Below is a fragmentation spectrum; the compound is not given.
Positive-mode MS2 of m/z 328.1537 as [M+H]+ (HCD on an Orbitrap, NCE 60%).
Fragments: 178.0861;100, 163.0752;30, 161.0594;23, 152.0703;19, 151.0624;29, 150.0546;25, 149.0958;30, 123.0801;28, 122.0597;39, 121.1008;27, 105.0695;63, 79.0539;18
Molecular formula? C19H21NO4. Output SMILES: Cc1cc(C)cc(OC(C)C(=O)Nc2ccc3c(c2)OCCO3)c1.
